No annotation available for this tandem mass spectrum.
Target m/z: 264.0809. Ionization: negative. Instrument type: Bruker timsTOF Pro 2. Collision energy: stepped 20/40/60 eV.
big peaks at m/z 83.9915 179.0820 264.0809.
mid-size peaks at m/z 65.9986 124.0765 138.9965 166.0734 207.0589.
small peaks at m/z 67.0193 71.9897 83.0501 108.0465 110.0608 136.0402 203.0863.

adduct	[M-H]-
formula	C12H15N3O2S
groups	amide; thiazole
smiles	Cc1noc(C(C)C)c1C(=O)NCc1nccs1
